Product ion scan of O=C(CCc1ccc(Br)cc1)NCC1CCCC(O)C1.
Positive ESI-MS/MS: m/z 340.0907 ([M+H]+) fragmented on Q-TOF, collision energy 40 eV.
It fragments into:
# major (>30%)
95.0857 / 112.1122 / 182.9803 / 168.9645
# moderate (5-30%)
104.0627 / 67.0544 / 93.0699 / 210.9772
CCS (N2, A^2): 170.2
